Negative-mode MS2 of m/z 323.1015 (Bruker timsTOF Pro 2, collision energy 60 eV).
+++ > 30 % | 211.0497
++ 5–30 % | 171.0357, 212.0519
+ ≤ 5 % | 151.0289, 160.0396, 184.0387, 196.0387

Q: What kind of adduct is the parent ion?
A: [M-H]-
Q: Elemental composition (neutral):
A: C16H15F3N2O2
Q: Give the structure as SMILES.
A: CC1(C(=O)O)CCN(c2ccnc3cc(C(F)(F)F)ccc23)C1
